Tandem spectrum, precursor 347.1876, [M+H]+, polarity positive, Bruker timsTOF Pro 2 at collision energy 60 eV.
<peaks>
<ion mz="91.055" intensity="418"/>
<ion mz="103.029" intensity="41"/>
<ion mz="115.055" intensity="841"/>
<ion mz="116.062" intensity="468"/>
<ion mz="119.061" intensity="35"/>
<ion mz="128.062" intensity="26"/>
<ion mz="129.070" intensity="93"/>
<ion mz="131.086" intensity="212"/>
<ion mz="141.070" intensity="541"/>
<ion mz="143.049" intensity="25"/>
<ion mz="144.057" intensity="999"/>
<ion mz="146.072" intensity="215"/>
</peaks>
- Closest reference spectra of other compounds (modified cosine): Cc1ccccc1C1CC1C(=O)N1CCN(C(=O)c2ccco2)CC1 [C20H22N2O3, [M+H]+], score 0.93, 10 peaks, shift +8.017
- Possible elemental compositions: C9H25F2N8O2P (-0.8 ppm), C10H25ClF2N8O (-1.4 ppm), C13H24ClFN8 (+1.9 ppm), C21H22N4O (+2.8 ppm), C11H28F2N6S2 (+5.3 ppm); 43 CHNOPSFCl formulas within 10 ppm
- Candidate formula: C21H22N4O
- List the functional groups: amide; nitrile; benzene ring; pyridine; piperazine
- Any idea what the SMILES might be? C(=O)(C1CC1c1ccccc1C)N1CCN(c2ccc(C#N)cn2)CC1
